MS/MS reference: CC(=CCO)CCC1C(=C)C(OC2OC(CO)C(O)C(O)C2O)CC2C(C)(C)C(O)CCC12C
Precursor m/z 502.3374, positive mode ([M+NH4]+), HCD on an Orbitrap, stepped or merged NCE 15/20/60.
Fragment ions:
m=81.070 i=12 = C6H9+, m=93.070 i=8 = C7H9+, m=95.086 i=11 = C7H11+, m=105.070 i=9 = C8H9+
m=107.086 i=11 = C8H11+, m=109.101 i=10 = C8H13+, m=119.086 i=12 = C9H11+, m=121.101 i=7 = C9H13+
m=133.101 i=8 = C10H13+, m=145.101 i=7 = C11H13+, m=147.117 i=9 = C11H15+, m=157.101 i=7 = C12H13+
m=159.117 i=7 = C12H15+, m=161.133 i=8 = C12H17+, m=171.117 i=6 = C13H15+, m=173.133 i=6 = C13H17+
m=199.149 i=7 = C15H19+, m=269.227 i=100 = C20H29+, m=287.237 i=86 = C20H31O+, m=305.248 i=29 = C20H33O2+
